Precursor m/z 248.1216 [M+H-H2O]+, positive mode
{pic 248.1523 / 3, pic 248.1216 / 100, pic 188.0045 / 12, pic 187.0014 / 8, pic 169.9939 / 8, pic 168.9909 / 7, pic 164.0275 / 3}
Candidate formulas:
C13H19N3OS (0.0 ppm), C12H21ClFNO2 (+1.5 ppm), C11H21FNO3P (+2.2 ppm), C10H17F2N3O3 (+4.1 ppm), C10H20FN3O2S (-4.3 ppm)
Top-ranked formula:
C13H19N3OS
Give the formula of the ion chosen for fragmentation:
C13H18N3S+
For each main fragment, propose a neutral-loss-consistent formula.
164.0275 C7H6N3S+
Inferred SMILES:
CC(C)(C)CC(O)CNc1ncnc2ccsc12
MS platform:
Orbitrap ID-X
CE:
NCE 20%
